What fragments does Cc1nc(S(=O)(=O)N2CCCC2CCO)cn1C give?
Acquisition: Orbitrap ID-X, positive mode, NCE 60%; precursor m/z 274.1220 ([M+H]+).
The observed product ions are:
ProductMz       Relative [%]
42.034          100.0
177.033         66.4
79.054          42.7
95.060          40.4
81.070          27.4
70.065          25.9
54.034          21.3
61.010          12.0
